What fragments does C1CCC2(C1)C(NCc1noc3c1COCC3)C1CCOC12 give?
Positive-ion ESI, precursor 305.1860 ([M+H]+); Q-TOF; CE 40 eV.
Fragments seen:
High (above 30% of base peak)	79.0547 [C6H7+]	81.0704 [C6H9+]	83.0497 [C5H7O+]	91.0548 [C7H7+]	105.0704 [C8H9+]
Mid (5-30%)	77.0392 [C6H5+]	93.0702 [C7H9+]	95.0860 [C7H11+]	107.0860 [C8H11+]	109.0652 [C7H9O+]	133.1017 [C10H13+]	151.1121 [C10H15O+]
